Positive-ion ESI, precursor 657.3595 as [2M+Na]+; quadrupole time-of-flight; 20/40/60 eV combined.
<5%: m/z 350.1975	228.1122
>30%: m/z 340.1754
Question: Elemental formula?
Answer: C16H23N5O2
Question: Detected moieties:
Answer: amide, pyrazole
Question: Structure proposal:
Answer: CCn1cc(OC2CCCC2NC(=O)c2n[nH]c(C)c2C)cn1
